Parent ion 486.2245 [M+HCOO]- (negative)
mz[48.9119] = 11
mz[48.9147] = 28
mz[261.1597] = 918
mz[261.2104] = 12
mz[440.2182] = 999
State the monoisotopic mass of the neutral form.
441.2264
Formulas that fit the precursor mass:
C24H31N3O5 (-0.2 ppm), C23H37FNO2PS (-0.8 ppm), C11H30F3N9O6 (-1.9 ppm), C19H40ClN3O2S2 (+2.8 ppm), C19H32ClF4N5 (-4.4 ppm); 48 CHNOPSFCl formulas within 5 ppm
So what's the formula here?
C24H31N3O5
Give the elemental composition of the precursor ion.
C25H32N3O7-
Suggested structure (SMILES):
COc1cccc(CNC(=O)C2(C)CCCN(C(=O)Nc3cc(OC)cc(OC)c3)C2)c1
What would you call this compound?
N1-(3,5-DIMETHOXYPHENYL)-N3-[(3-METHOXYPHENYL)METHYL]-3-METHYLPIPERIDINE-1,3-DICARBOXAMIDE
Instrument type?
Orbitrap ID-X
Energy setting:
NCE 15%
